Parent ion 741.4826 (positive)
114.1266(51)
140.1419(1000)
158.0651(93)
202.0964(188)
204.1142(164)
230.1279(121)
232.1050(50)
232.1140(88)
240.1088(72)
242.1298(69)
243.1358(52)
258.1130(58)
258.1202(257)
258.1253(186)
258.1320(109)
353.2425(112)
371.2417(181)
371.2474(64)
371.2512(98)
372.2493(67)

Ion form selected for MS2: [2M+H]+
Determine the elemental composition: C21H30N4O2
Which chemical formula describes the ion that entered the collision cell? C42H61N8O4+
Give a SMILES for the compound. Cc1c(NC(=O)C(C)N2CC(C)CC(C)C2)c(=O)n(-c2ccccc2)n1C
Instrument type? Bruker timsTOF Pro 2
Collision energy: 60 eV
CCS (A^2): 273.6
